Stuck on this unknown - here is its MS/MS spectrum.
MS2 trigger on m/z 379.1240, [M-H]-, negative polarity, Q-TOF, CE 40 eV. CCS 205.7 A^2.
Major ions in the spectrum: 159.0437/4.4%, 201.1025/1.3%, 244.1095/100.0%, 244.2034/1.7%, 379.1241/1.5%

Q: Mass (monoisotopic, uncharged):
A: 380.1307
Q: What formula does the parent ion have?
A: C20H19N4O2S-
Q: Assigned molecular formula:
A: C20H20N4O2S
Q: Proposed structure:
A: CC(C)(C)C(=O)Nc1cccc(C(=O)Nc2nc(-c3ccccc3)ns2)c1
